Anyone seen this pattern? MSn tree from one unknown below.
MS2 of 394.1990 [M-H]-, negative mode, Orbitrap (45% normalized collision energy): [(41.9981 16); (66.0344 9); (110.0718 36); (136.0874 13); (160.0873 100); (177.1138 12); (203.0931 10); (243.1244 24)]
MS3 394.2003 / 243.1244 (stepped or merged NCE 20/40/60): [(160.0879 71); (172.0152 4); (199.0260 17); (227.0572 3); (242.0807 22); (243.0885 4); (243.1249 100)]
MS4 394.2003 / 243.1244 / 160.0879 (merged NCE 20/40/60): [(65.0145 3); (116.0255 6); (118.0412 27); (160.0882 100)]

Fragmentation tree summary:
C20H24N7O2-, minus C7H9N3O gives C13H15N4O-, minus C4H5NO gives C9H10N3-
1. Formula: C20H25N7O2
2. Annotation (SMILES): Cc1cc(N2CCCC(NC(=O)c3cnc4c(cnn4C(C)C)c3)C2=O)n(C)n1
